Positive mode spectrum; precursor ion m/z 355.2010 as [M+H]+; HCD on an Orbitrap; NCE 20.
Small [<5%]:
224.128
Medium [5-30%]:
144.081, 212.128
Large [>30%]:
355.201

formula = C21H26N2O3
fragments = 212.128 C11H18NO3+; 144.081 C10H10N+
class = Yohimbine alkaloids
np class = Alkaloids > Tryptophan alkaloids
groups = ester; alcohol; methoxy; tertiary amine; benzene ring; indole; piperidine
smiles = COC(=O)C1C(O)CCC2CN3CCc4c([nH]c5ccccc45)C3CC21
